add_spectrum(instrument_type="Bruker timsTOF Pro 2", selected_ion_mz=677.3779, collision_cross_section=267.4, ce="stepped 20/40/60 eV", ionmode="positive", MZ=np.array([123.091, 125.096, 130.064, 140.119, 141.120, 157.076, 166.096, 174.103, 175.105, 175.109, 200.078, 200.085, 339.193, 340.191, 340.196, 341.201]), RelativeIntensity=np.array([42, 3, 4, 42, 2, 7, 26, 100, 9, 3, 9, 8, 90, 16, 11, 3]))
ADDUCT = [2M+H]+
NEUTRAL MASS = 338.1855
FORMULA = C18H22N6O
SMILES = Cc1cc(CC(C)NC(=O)Nc2cnn(-c3ccccc3)c2C)n[nH]1
